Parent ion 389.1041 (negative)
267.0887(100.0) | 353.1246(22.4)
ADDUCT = [M+Cl]-
CANDIDATE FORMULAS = C17H23ClN2O4 (+0.2 ppm), C16H23FN4S2 (-0.3 ppm), C11H18N10O2S (+3.4 ppm), C15H28ClO5P (-4.5 ppm); 36 CHNOPSFCl formulas within 5 ppm
FORMULA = C17H23ClN2O4
SMILES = COC(=O)CCNC(=O)C(CC(C)C)NC(=O)c1ccc(Cl)cc1
INSTRUMENT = Orbitrap ID-X
COLLISION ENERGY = 20% (normalized)
